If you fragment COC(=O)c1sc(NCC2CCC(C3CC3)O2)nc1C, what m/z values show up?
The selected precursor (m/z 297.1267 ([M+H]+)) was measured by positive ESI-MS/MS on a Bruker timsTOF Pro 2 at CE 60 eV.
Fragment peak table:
strong (>30%): 70.996 77.039 79.055 91.055 126.002 141.013 158.028 185.039 197.039
medium (5-30%): 81.070 98.007 112.010 114.025 125.018 137.018 153.013
